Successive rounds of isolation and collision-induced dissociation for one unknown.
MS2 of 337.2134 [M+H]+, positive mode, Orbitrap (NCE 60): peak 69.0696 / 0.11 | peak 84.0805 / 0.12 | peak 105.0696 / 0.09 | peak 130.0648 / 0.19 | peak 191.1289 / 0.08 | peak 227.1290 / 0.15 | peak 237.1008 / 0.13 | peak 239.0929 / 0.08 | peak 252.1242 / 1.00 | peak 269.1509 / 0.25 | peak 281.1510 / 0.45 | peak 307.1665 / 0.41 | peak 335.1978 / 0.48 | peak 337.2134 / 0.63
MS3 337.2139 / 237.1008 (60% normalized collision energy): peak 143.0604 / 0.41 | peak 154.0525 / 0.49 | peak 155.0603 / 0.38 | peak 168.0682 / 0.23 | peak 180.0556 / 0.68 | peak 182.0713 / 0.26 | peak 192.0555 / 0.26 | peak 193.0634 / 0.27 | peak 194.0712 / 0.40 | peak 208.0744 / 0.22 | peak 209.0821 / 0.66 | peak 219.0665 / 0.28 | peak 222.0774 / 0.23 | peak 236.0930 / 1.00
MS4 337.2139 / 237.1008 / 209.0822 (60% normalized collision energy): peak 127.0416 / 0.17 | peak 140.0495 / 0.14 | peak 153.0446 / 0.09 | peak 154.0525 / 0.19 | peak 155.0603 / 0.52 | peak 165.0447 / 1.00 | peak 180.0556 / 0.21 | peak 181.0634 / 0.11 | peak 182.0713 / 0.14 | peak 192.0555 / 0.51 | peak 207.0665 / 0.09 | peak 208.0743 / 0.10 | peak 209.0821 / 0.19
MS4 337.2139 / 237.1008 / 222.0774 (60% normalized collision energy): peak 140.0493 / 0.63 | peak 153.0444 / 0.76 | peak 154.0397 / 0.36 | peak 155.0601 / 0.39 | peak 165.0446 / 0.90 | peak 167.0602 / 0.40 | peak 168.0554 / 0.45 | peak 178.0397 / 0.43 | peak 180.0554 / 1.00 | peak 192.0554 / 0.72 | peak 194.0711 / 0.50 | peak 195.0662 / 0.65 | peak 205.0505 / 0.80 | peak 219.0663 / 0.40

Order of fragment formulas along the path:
C19H25N6+, minus C6H14N gives C13H11N5+, minus CH2N gives C12H9N4+
C19H25N6+, minus C6H14N gives C13H11N5+, minus CH3 gives C12H8N5+
formula: C19H24N6
smiles: Cc1ccc(Nc2nc(N3CCCCC3)nc3c2cnn3C)c(C)c1
name: N-(2,4-dimethylphenyl)-1-methyl-6-(piperidin-1-yl)-1H-pyrazolo[3,4-d]pyrimidin-4-amine
